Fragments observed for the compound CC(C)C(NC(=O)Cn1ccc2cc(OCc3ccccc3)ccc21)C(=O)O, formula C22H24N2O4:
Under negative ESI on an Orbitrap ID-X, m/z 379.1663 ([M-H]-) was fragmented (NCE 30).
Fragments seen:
[
116.0708 | 1000
144.0444 | 717
244.1201 | 356
131.0367 | 222
288.1099 | 157
147.0315 | 109
145.0522 | 53
243.1122 | 49
379.1642 | 47
229.0966 | 42
276.1100 | 40
222.0909 | 40
160.0392 | 30
]
